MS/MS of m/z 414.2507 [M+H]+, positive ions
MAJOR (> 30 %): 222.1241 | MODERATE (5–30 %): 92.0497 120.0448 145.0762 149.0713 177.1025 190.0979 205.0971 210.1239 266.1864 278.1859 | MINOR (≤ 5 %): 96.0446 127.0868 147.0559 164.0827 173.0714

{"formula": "C22H31N5O3", "fragments": "222.1241 C11H16N3O2+; 190.0979 C10H12N3O+; 149.0713 C8H9N2O+; 120.0448 C7H6NO+; 92.0497 C6H6N+", "smiles": "COCCn1cc(C2C(CNC(=O)c3cccc(C)n3)CC(=O)N2C(C)(C)C)cn1", "instrument": "Bruker timsTOF Pro 2", "collision_energy": "40 eV", "ccs": "200.5"}
